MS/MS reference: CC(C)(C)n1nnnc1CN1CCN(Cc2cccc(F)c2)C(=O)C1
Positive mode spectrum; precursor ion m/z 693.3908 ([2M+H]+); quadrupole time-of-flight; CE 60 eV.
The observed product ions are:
109.0450 34
150.0717 44
193.1139 627
209.1079 55
221.1090 999
263.1420 266
